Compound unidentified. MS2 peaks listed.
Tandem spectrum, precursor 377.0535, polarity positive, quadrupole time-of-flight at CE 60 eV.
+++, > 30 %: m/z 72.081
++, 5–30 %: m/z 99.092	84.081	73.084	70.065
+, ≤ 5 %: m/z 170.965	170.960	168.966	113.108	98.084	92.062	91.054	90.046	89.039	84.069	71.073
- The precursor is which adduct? [M+H]+
- Exact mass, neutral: 376.0456
- Which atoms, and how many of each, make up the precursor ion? C14H22BrN2O3S+
- Loss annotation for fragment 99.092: C9H11BrO3S
- Determine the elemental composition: C14H21BrN2O3S
- rdbe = 5
- Predicted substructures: methoxy, tertiary amine, sulfonamide, benzene ring, piperazine, aryl bromide
- Connectivity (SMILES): CCN1CCN(S(=O)(=O)c2cc(Br)c(C)cc2OC)CC1
